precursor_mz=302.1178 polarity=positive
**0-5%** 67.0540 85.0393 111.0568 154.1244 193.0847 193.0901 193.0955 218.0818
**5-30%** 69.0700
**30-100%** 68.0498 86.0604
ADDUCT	[M+H]+
NEUTRAL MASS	301.1096
CANDIDATE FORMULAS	C7H14F3N7O3 (-1.7 ppm), C12H19N3O4S (+3.0 ppm), C13H12FN7O (+5.9 ppm), C18H14F3N (+8.9 ppm); 41 CHNOPSFCl formulas within 10 ppm
FORMULA	C12H19N3O4S
FRAGMENTS	86.0604 C4H8NO+; 69.0700 C5H9+; 68.0498 C4H6N+
NAME	(3S,5R)-1-cyclobutylmethanesulfonyl-5-(3-methyl-1,2,4-oxadiazol-5-yl)pyrrolidin-3-ol
SMILES	S(=O)(=O)(CC1CCC1)N1CC(O)CC1c1nc(C)no1
INSTRUMENT	Bruker timsTOF Pro 2
COLLISION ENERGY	40 eV
CCS	167.1
